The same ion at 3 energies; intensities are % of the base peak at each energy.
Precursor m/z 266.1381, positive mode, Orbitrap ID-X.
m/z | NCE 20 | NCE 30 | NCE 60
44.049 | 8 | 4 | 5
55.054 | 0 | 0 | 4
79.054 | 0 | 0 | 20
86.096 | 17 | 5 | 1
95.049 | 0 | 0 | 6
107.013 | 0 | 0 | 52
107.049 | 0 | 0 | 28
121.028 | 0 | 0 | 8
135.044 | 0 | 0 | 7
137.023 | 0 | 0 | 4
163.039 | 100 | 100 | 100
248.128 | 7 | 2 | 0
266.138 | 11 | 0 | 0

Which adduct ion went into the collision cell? [M+H]+
Determine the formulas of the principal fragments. 163.039 C9H7O3+, 107.049 C7H7O+, 107.013 C6H3O2+, 86.096 C5H12N+, 79.054 C6H7+
Elemental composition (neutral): C14H19NO4
Candidate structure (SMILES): CC(O)CCN(C)C(=O)c1cccc2c1OCCO2
